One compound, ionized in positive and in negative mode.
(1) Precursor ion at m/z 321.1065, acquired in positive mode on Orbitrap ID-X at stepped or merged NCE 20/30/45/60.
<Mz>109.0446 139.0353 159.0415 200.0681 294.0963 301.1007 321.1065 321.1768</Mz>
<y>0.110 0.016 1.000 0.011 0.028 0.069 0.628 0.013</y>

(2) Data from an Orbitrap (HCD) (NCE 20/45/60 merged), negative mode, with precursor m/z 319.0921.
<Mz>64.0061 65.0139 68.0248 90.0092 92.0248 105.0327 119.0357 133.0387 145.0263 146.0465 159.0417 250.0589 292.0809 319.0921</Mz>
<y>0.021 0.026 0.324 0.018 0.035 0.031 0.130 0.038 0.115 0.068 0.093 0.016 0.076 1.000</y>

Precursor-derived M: 320.0992 from 321.1065 as [M+H]+; 320.0994 from 319.0921 as [M-H]-.
formula	C14H11F3N6
fragments	from the [M-H]- precursor, 159.0417 C6H3N6-, 146.0465 C6H4N5-, 92.0248 C4H2N3-, 68.0248 C2H2N3-
name	6-(1H-1,2,4-triazol-1-yl)-N-{[3-(trifluoromethyl)phenyl]methyl}pyrimidin-4-amine
smiles	C(Nc1cc(-n2cncn2)ncn1)c1cccc(C(F)(F)F)c1
